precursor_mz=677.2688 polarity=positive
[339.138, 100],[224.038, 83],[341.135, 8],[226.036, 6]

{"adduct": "[2M+H]+", "formula": "C16H22N2O4S", "precursor_ion": "C32H45N4O8S2+", "fragments": "224.038 C10H10NO3S+", "groups": "amide; aniline nitrogen; sulfonamide; benzene ring; morpholine", "smiles": "CC1CN(C(=O)c2ccc(N3CCCS3(=O)=O)cc2)CC(C)O1", "instrument": "Bruker timsTOF Pro 2", "collision_energy": "20/40/60 eV combined", "ccs": "254.4"}
